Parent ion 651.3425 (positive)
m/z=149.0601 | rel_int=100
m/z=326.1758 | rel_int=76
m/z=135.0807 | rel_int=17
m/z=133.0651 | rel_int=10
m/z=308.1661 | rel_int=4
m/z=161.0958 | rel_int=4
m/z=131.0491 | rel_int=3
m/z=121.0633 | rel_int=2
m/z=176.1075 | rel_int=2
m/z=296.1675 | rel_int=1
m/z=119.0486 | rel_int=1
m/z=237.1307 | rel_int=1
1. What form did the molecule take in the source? [2M+H]+
2. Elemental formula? C20H23NO3
3. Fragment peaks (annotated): 326.1758 C20H24NO3+, 308.1661 C20H22NO2+, 161.0958 C11H13O+, 149.0601 C9H9O2+, 135.0807 C9H11O+, 133.0651 C9H9O+, 131.0491 C9H7O+
4. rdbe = 10
5. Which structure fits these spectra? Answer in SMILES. COc1ccc2c(c1)N(C(=O)c1ccc(C)c(CO)c1)CCCC2
6. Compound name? [5-(8-methoxy-2,3,4,5-tetrahydro-1H-1-benzazepine-1-carbonyl)-2-methylphenyl]methanol
7. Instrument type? Bruker timsTOF Pro 2
8. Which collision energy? 60 eV
9. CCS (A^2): 238.7
